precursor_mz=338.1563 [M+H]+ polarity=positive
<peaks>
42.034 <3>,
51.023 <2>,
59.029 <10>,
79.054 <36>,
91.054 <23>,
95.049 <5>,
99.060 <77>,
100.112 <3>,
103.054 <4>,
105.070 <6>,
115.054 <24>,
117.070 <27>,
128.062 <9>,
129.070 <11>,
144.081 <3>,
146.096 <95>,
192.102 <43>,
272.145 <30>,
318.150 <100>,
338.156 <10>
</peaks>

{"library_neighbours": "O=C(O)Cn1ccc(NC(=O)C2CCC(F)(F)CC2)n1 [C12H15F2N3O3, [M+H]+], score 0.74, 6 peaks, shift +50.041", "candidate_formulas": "C18H21F2NO3 (+0.2 ppm), C8H19F4N7O3 (+1.4 ppm), C14H20FN7S (+1.6 ppm), C13H19N7O4 (-2.5 ppm); 22 CHNOPSFCl formulas within 5 ppm", "formula": "C18H21F2NO3", "fragments": "318.150 C18H21FNO3+; 192.102 C11H14NO2+; 146.096 C10H12N+; 99.060 C6H8F+; 79.054 C6H7+", "neutral_losses": "FH (hydrogen fluoride) to 318.150", "groups": "carboxylic acid; amide; benzene ring; pyrrolidine", "name": "1-(4,4-difluorocyclohexanecarbonyl)-3-phenylpyrrolidine-3-carboxylic acid", "smiles": "FC1(F)CCC(C(=O)N2CCC(C(=O)O)(c3ccccc3)C2)CC1", "instrument": "Orbitrap ID-X, MSn scans merged into one pseudo-MS2", "collision_energy": "NCE 20/30/40/60 merged"}
